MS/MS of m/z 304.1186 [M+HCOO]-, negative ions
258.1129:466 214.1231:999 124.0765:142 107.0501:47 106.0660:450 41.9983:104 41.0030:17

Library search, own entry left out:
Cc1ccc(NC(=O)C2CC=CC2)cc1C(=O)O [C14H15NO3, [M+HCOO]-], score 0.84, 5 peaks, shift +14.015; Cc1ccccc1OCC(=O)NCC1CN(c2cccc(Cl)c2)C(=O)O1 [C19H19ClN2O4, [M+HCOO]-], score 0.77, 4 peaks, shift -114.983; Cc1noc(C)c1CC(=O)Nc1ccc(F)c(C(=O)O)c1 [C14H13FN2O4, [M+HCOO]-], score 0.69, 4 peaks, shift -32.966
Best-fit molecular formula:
C15H17NO3
Formula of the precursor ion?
C16H18NO5-
Peak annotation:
258.1129 C15H16NO3-, 214.1231 C14H16NO-, 124.0765 C7H10NO-, 106.0660 C7H8N-, 41.9983 CNO-
Structure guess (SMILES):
C1CC2C(C1)C2C(=O)Nc1ccc(C)c(C(=O)O)c1
Instrument:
Orbitrap ID-X, MSn scans merged into one pseudo-MS2
Which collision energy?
merged NCE 15/20/40/60
